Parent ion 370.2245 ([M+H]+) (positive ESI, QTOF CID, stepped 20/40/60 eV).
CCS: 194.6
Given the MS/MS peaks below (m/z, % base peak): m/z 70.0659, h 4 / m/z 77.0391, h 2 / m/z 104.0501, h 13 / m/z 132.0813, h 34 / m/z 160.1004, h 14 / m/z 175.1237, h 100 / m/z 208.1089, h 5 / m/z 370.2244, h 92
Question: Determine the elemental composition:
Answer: C20H27N5O2
Question: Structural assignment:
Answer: COC(=O)C1CCc2nnc(CCN3CCN(c4ccccc4)CC3)n2C1
